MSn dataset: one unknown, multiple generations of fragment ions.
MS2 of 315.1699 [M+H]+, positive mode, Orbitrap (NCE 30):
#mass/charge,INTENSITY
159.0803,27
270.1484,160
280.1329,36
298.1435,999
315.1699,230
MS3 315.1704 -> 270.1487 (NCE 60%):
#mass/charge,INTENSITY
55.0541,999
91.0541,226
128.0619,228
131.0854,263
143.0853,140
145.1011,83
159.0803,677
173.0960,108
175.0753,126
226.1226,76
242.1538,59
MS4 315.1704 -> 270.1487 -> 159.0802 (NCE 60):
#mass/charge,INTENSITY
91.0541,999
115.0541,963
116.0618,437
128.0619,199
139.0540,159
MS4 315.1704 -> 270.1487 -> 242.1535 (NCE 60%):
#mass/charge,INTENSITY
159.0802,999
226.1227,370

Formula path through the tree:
C18H23N2O3+ -(CH3NO)-> C17H20NO2+ -(C6H9NO)-> C11H11O+
C18H23N2O3+ -(CH3NO)-> C17H20NO2+ -(CO)-> C16H20NO+
{"formula": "C18H22N2O3", "smiles": "N1(Cc2cc(=O)oc3c(C)c(C)ccc23)CCC(C(N)=O)CC1"}
